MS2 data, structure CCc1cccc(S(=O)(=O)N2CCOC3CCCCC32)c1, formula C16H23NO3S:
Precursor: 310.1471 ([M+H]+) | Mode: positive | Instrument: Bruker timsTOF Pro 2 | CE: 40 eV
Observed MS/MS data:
> 77.0388 8
> 79.0546 19
> 81.0701 6
> 98.0609 41
> 103.0551 12
> 105.0707 100
> 110.0970 3
> 141.1157 15
> 169.0328 8
> 212.0743 5
Ion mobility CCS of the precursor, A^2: 168.4
